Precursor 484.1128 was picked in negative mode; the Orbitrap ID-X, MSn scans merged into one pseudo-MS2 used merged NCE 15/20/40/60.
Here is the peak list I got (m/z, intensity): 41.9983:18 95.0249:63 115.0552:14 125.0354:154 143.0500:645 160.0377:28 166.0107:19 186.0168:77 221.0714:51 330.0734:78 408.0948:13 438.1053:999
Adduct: [M+HCOO]-
Give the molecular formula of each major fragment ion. 438.1053 C23H15F3N3O3-; 221.0714 C14H9N2O-; 186.0168 C8H3F3NO-; 143.0500 C10H7O-; 125.0354 C5H5N2O2-; 95.0249 C4H3N2O-
Annotation, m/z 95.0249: C4H3N2O-
State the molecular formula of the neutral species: C23H16F3N3O3
Give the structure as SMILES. O=C(Nc1cccc(C(F)(F)F)c1)c1cccc2cc(Oc3cc(CO)ncn3)ccc12
